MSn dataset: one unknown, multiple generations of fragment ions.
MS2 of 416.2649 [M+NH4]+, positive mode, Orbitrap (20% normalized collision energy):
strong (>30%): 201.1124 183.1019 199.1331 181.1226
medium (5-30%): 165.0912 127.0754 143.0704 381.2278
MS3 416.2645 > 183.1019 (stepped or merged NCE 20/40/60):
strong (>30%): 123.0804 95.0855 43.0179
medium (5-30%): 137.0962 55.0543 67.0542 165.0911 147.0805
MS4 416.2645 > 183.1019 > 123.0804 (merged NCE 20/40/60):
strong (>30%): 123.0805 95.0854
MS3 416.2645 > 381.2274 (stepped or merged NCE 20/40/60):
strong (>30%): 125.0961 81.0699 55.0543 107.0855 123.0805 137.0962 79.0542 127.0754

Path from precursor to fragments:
C21H38NO7+ -(C11H23NO4)-> C10H15O3+ -(C2H4O2)-> C8H11O+
C21H38NO7+ -(H5NO)-> C21H33O6+
Formula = C21H34O7
Smiles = CCC(CC1CCC(C(C)C(=O)O)O1)OC(=O)C(C)C1CCC(CC(C)=O)O1
